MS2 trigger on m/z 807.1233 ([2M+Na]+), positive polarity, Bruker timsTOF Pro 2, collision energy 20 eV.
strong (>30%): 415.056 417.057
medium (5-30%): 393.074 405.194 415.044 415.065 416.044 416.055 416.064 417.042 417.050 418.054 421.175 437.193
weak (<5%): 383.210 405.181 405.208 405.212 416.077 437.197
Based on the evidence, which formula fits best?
C20H13ClN4O3
